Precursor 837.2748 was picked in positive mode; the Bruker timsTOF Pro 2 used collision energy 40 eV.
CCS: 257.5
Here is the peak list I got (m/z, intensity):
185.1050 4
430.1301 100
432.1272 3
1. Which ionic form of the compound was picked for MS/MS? [2M+Na]+
2. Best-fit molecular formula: C21H21N5O2S
3. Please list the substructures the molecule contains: amide; benzene ring; thiophene; pyrazole; pyrimidine
4. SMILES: Cc1nn(-c2ccccc2)c(C)c1CN(C)C(=O)Cn1cnc2sccc2c1=O
